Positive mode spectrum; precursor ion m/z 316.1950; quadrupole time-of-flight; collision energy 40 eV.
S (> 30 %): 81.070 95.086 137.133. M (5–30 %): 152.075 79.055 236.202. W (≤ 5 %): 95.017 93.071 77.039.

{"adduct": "[M+H]+", "neutral_mass": "315.1868", "precursor_ion": "C16H30NO3S+", "fragments": "236.202 C15H26NO+, 152.075 C5H14NO2S+, 137.133 C10H17+, 95.086 C7H11+, 81.070 C6H9+, 79.055 C6H7+", "formula": "C16H29NO3S", "rdbe": "3", "groups": "amide", "smiles": "CC(CS(C)(=O)=O)N(C)C(=O)C1CCCC2CCCCC21"}
